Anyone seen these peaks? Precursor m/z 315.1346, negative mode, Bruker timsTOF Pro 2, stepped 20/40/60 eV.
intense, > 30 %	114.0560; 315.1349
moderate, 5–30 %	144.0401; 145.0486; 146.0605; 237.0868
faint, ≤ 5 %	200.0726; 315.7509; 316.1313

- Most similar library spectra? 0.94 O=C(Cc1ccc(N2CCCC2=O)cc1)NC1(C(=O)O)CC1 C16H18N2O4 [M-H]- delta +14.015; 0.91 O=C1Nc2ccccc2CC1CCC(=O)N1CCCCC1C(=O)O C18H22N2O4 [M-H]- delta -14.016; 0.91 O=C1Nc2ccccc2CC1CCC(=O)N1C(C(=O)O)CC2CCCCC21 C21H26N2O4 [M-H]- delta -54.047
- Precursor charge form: [M-H]-
- Candidate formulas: C13H24F3O3P (+1.1 ppm), C17H20N2O4 (-1.4 ppm), C8H19F3N8S (+4.2 ppm), C14H21FN2O5 (-5.0 ppm), C20H22ClF (+7.8 ppm); 46 CHNOPSFCl formulas within 10 ppm
- Based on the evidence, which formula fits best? C17H20N2O4
- Assigned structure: O=C1Nc2ccccc2CC1CCC(=O)N1CCCC1C(=O)O
